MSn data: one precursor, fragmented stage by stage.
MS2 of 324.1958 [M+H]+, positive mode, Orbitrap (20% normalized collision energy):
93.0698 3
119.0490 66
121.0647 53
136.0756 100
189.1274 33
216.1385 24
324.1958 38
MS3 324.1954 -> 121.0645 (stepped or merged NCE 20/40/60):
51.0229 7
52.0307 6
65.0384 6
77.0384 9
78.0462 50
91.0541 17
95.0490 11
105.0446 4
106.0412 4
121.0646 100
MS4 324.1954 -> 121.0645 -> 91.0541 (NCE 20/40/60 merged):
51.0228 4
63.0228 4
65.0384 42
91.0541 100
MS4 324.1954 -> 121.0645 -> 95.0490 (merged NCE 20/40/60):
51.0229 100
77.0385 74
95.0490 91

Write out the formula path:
C21H26NO2+ -(C13H17NO)-> C8H9O+ -(CH2O)-> C7H7+
C21H26NO2+ -(C13H17NO)-> C8H9O+ -(C2H2)-> C6H7O+
Q: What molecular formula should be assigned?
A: C21H25NO2
Q: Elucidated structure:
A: COc1ccc(C2(CNC(=O)c3ccc(C)cc3)CCCC2)cc1
